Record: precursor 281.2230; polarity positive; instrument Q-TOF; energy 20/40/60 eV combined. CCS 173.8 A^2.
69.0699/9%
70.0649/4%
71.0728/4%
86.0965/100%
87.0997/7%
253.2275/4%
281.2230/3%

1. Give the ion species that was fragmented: [M+H-NH3]+
2. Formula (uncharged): C16H31N3O2
3. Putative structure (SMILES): CC(C)(C)C(NC(=O)NCC1CCCCCCC1)C(N)=O
